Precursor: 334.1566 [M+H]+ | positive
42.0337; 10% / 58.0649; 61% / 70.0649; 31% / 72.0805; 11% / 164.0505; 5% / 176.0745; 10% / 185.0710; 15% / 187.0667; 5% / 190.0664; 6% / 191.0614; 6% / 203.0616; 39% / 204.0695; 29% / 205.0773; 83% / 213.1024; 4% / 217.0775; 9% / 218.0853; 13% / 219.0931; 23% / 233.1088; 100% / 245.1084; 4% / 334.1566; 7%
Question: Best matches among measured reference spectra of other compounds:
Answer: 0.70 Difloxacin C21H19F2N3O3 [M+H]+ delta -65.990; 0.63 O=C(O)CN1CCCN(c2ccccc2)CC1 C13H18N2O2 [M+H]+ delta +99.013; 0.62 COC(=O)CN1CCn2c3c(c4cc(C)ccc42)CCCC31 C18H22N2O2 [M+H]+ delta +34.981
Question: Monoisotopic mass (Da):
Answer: 333.1489
Question: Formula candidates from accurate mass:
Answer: C8H22F2N7O3P (+1.0 ppm), C17H20FN3O3 (+1.4 ppm), C15H22F3N3S (+2.0 ppm), C13H24F4NO2P (+3.7 ppm), C20H19N3O2 (+4.8 ppm); 23 CHNOPSFCl formulas within 5 ppm
Question: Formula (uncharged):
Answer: C17H20FN3O3
Question: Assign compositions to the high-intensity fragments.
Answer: 233.1088 C13H14FN2O+; 205.0773 C11H10FN2O+; 58.0649 C3H8N+
Question: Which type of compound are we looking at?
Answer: Quinolines and derivatives / Quinoline carboxylic acids
Question: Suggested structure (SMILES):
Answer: CCn1cc(C(=O)O)c(=O)c2cc(F)c(N3CCN(C)CC3)cc21
Question: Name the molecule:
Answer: Pefloxacin
Question: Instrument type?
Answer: Orbitrap ID-X
Question: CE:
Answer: 60% (normalized)
